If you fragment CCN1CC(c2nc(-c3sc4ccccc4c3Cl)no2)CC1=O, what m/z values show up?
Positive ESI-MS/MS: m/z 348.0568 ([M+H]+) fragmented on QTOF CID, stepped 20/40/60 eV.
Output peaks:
84.0450/38% (C4H6NO+),84.0817/3% (C5H10N+),112.0765/100% (C6H10NO+),138.0558/3%,140.0714/21%,208.9944/7% (C9H6ClN2S+),348.0581/20% (C16H15ClN3O2S+)
